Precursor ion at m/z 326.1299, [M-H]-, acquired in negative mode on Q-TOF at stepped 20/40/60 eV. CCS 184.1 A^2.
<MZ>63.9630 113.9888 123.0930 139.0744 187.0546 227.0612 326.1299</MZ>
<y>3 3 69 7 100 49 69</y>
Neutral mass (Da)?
327.1365
What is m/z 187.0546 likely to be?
C7H11N2O2S-
Provide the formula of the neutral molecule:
C13H21N5O3S
Rings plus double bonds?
6
Structure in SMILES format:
CCC(C)n1cnc(S(=O)(=O)Nc2noc(C(C)(C)C)n2)c1
